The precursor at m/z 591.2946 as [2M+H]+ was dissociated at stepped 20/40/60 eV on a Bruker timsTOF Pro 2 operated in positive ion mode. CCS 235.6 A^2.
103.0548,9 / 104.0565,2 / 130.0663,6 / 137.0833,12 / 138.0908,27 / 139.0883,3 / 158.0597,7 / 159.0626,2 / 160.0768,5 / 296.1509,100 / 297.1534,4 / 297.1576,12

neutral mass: 295.1433
formula: C16H17N5O
precursor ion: C32H35N10O2+
groups: tertiary amine; benzene ring
smiles: Cc1nnc2n1CCN(Cc1coc(-c3ccccc3)n1)C2
name: 4-({3-methyl-5H,6H,7H,8H-[1,2,4]triazolo[4,3-a]pyrazin-7-yl}methyl)-2-phenyl-1,3-oxazole
